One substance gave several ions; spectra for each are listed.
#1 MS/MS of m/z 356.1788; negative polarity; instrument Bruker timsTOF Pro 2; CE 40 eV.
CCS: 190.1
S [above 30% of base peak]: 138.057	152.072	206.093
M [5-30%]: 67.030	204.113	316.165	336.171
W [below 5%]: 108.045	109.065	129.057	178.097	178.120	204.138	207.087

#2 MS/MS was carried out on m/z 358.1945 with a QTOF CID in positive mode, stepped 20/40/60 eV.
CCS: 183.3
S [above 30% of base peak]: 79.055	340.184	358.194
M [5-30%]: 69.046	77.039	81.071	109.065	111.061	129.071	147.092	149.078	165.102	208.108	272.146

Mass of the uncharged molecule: 357.1861 from 356.1788 as [M-H]-; 357.1872 from 358.1945 as [M+H]+.
FORMULA: C17H25F2N3O3
FRAGMENTS: from the [M+H]+ precursor, 340.184 C17H24F2N3O2+, 208.108 C10H14N3O2+, 149.078 C7H11F2O+, 81.071 C6H9+, 69.046 C3H5N2+
SMILES: CC(F)(F)C1(C(=O)NC2CC(Cn3cccn3)CC2O)CCOCC1
